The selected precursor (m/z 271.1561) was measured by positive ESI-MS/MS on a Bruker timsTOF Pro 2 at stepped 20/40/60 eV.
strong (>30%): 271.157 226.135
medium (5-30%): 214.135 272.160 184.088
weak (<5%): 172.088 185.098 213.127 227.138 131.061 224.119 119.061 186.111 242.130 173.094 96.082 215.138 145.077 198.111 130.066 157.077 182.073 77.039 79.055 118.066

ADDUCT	[M+H]+
FORMULA	C15H18N4O
SMILES	NCC(=O)Nc1ccc(-c2ncc3n2CCCC3)cc1
NAME	2-amino-N-(4-{5H,6H,7H,8H-imidazo[1,5-a]pyridin-3-yl}phenyl)acetamide
